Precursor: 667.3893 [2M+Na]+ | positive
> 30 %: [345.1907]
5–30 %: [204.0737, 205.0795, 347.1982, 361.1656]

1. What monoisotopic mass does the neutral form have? 322.2005
2. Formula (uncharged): C16H26N4O3
3. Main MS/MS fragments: 345.1907 C16H26N4NaO3+, 204.0737 C8H11N3NaO2+
4. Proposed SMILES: C(Cc1cc(NC(=O)N2CCOCC3(CCC3)C2)n(C)n1)OC
5. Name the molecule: N-[3-(2-methoxyethyl)-1-methyl-1H-pyrazol-5-yl]-6-oxa-9-azaspiro[3.6]decane-9-carboxamide
6. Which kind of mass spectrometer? Bruker timsTOF Pro 2
7. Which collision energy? 60 eV
8. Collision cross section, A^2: 242.7
